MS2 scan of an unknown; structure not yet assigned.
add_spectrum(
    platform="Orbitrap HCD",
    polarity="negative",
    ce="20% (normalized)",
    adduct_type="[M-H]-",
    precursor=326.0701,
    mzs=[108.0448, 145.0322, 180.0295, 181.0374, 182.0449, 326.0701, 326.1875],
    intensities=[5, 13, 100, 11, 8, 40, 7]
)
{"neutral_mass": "327.0777", "precursor_ion": "C14H16NO6S-", "fragments": "182.0449 C8H8NO4-; 181.0374 C8H7NO4-; 180.0295 C8H6NO4-; 145.0322 C6H9O2S-; 108.0448 C6H6NO-", "formula": "C14H17NO6S", "rdbe": "7", "groups": "carboxylic acid, phenol, methoxy, aniline nitrogen, sulfonamide, benzene ring", "smiles": "C(=O)(O)c1cc(NS(=O)(=O)C2=CCCCC2)c(O)c(OC)c1"}
